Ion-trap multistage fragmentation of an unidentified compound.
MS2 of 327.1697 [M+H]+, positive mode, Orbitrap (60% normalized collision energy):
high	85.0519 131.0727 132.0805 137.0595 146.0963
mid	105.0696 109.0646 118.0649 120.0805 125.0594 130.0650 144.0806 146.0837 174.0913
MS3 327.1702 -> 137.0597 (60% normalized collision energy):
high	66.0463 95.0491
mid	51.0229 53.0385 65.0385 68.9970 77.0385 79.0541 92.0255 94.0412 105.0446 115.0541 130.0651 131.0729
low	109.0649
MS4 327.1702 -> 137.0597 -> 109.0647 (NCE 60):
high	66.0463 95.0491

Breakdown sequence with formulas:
C19H23N2O3+ -(C11H14N2O)-> C8H9O2+ -(CO)-> C7H9O+
Q: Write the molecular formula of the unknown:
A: C19H22N2O3
Q: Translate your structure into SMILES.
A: COc1cccc(OCC(=O)N2CCN(C)c3ccccc3C2)c1
